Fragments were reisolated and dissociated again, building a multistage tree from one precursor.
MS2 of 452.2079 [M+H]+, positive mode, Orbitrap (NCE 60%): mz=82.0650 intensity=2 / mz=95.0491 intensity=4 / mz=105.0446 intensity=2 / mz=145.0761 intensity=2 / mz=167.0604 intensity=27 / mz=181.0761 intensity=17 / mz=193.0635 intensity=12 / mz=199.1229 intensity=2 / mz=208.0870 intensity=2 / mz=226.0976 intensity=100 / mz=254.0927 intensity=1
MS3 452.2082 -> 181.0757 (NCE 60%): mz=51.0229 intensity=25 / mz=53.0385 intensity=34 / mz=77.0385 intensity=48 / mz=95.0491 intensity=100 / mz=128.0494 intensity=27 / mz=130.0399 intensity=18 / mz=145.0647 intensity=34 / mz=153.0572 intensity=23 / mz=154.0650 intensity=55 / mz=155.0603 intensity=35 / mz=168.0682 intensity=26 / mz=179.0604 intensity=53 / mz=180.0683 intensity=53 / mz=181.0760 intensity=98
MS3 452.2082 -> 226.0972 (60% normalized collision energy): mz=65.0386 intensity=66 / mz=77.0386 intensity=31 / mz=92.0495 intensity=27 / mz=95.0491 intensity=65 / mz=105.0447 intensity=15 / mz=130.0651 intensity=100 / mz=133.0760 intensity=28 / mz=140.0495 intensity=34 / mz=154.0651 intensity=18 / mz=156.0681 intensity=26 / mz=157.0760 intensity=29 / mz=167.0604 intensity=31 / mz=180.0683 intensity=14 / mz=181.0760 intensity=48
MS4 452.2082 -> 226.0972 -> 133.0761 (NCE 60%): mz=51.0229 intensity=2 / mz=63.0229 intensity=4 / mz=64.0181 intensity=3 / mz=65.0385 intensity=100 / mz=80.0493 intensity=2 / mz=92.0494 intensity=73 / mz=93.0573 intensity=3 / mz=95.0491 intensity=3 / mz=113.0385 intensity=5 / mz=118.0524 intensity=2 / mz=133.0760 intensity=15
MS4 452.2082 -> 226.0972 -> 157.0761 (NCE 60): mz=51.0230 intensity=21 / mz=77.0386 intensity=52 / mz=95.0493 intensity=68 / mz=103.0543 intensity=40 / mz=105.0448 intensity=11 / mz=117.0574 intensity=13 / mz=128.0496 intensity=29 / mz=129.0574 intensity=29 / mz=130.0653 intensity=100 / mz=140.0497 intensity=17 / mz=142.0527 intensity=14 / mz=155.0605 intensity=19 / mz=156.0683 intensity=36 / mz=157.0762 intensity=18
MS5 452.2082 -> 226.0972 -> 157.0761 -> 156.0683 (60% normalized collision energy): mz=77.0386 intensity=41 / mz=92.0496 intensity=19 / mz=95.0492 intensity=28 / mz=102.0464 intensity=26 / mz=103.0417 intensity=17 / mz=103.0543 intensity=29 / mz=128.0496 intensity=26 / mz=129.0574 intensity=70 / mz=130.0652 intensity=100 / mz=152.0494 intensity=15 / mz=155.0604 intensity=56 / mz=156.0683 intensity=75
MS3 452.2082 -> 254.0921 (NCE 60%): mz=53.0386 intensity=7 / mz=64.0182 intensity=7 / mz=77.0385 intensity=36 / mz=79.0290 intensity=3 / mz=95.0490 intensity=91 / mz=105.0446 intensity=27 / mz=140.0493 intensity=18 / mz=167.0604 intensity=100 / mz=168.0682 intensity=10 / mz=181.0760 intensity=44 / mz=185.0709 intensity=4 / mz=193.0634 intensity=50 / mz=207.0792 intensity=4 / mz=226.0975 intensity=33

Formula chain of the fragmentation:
C27H26N5O2+ -(C15H17N3O2)-> C12H9N2+
C27H26N5O2+ -(C14H14N2O)-> C13H12N3O+ -(C5H3NO)-> C8H9N2+
C27H26N5O2+ -(C14H14N2O)-> C13H12N3O+ -(C3H3NO)-> C10H9N2+ -(H)-> C10H8N2+
FORMULA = C27H25N5O2
SMILES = c12ccccc1C(C1CCN(C(=O)c3ccc4c(C)nn(-c5ccccc5)c4n3)CC1)C(=O)N2
